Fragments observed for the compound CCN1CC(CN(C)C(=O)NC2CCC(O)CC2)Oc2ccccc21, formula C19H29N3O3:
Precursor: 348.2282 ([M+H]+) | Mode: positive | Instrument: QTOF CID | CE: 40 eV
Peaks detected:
Moderate, 5-30%	120.045 [C7H6NO+]	147.068 [C9H9NO+]	150.092 [C9H12NO+]	164.107 [C10H14NO+]
Intense, >30%	148.076 [C9H10NO+]	174.092 [C11H12NO+]	176.108 [C11H14NO+]	207.150 [C12H19N2O+]
CCS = 186.2
